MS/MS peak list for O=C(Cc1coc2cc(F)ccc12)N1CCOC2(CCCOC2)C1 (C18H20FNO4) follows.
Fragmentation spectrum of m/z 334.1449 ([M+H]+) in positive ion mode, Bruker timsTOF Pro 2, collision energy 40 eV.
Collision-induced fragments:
mz | int | Annotation
69.070 | 7 | C5H9+
74.060 | 12 | C3H8NO+
77.039 | 5 | C6H5+
79.054 | 14 | C6H7+
96.081 | 4 | C6H10N+
97.065 | 100 | C6H9O+
114.092 | 11 | C6H12NO+
140.107 | 5 | C8H14NO+
149.040 | 67 | C9H6FO+
163.056 | 6 | 
189.034 | 7 | C11H6FO2+
221.061 | 12 | C12H10FO3+
